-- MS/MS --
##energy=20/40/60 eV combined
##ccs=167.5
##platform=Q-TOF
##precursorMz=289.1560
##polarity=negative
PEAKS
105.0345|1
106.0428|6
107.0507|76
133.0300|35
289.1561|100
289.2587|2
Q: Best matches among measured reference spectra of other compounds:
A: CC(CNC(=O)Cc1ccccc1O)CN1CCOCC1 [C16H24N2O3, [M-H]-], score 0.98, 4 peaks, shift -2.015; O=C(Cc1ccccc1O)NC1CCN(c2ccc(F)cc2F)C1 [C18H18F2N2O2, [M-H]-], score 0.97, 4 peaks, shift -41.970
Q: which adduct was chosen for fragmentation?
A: [M-H]-
Q: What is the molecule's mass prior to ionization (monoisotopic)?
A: 290.1630
Q: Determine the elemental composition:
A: C16H22N2O3
Q: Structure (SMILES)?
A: CC(CCN1CCCC1=O)NC(=O)Cc1ccccc1O
Q: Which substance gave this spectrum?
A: 2-(2-hydroxyphenyl)-N-[4-(2-oxopyrrolidin-1-yl)butan-2-yl]acetamide
